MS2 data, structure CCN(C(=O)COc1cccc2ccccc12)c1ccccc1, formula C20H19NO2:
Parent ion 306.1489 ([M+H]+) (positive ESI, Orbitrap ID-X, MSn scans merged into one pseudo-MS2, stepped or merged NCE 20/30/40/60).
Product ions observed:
185.060:999[C12H9O2+] 157.065:749[C11H9O+] 128.062:723[C10H8+] 129.070:669[C10H9+] 93.057:651[C6H7N+] 122.096:409[C8H12N+] 306.149:371[C20H20NO2+] 106.065:353[C7H8N+] 134.096:343[C9H12N+] 135.068:311[C8H9NO+] 92.062:292 91.054:243[C7H7+] 162.091:235[C10H12NO+] 163.099:153[C10H13NO+] 145.065:114[C10H9O+] 65.038:112 66.046:103 102.046:100[C8H6+] 121.088:99[C8H11N+]
